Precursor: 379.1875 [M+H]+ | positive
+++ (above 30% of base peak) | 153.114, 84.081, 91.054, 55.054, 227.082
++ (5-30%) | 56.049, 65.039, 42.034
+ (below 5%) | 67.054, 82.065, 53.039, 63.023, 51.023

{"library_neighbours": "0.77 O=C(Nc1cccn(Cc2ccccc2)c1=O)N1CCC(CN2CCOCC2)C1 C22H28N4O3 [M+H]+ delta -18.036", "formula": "C20H22N6O2", "smiles": "O=C(Nc1cccn(Cc2ccccc2)c1=O)N1CCC(n2ccnn2)CC1", "instrument": "Orbitrap ID-X, MSn scans merged into one pseudo-MS2", "collision_energy": "merged NCE 15/20/40/60"}
